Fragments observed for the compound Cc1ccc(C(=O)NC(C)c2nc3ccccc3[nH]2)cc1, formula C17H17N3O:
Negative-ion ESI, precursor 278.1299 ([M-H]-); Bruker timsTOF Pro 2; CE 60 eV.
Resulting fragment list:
S [above 30% of base peak]: [117.046 [C7H5N2-]; 143.062 [C9H7N2-]]
M [5-30%]: [141.046 [C9H5N2-]]
CCS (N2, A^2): 173.4
